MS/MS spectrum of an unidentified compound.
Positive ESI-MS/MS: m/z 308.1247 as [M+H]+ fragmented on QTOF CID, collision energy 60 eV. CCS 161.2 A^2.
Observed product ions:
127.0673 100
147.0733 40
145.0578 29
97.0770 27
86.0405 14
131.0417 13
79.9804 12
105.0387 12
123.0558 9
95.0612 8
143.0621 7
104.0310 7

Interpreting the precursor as [M+H]+ gives M = 308.1247 - 1.0073, i.e. 307.1174 Da.
There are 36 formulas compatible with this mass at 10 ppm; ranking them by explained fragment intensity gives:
C12H19F2N3O2S +2.7 ppm, 100%
C9H15F2N7O3 -9.8 ppm, 96%
C12H16F3N3O3 +9.9 ppm, 96%
C10H13F4N7 +1.8 ppm, 93%
Flag: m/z 79.9804 has no C9H15F2N7O3-derived formula; C12H19F2N3O2S gives H2NO2S+.
Most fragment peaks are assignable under C12H19F2N3O2S, so it is kept (+2.7 ppm, RDBE 4).
Can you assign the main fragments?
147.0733 C6H9F2N2+, loss of C6H11NO2S
145.0578 C6H7F2N2+, loss of C6H13NO2S
131.0417 C5H5F2N2+, loss of C7H15NO2S
97.0770 C5H9N2+, loss of C7H11F2NO2S
79.9804 H2NO2S+, loss of C12H18F2N2
Substructures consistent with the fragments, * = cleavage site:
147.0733 *c1c(C(F)F)c(C)nn1C
145.0578 *c1c(C(F)F)c(C)nn1C
97.0770 *c1c(C)nn(C)c1*
Compound: Cc1nn(C)c(S(=O)(=O)N2CCCC2(C)C)c1C(F)F; Formula: C12H19F2N3O2S
